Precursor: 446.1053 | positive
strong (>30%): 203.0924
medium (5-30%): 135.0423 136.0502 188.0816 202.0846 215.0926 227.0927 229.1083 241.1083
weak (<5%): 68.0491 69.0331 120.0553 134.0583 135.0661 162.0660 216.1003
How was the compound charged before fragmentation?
[M+H]+
Neutral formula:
C20H20ClN5O3S
Q: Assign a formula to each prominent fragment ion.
229.1083 C12H13N4O+; 215.0926 C11H11N4O+; 203.0924 C10H11N4O+
RDBE:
13
Canonical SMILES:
n1cc(-c2noc(C3CC3)n2)ccc1N1CCN(S(=O)(=O)c2cccc(Cl)c2)CC1
Instrument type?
Orbitrap ID-X
CE:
NCE 60
